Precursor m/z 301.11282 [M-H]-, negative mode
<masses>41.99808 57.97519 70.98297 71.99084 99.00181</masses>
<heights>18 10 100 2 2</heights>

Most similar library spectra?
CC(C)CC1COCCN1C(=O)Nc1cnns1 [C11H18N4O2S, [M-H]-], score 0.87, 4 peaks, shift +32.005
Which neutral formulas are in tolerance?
C15H18N4OS (-0.1 ppm), C12H16F2N4O3 (+3.5 ppm), C10H22O10 (-4.0 ppm), C17H19ClN2O (+5.0 ppm); 21 CHNOPSFCl formulas within 5 ppm
What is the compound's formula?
C15H18N4OS
Annotated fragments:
41.99808 CNO-
In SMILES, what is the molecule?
Cc1ccc(C)c(C2CCCN2C(=O)Nc2cnns2)c1
Which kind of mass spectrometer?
Orbitrap ID-X
Collision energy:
60% (normalized)
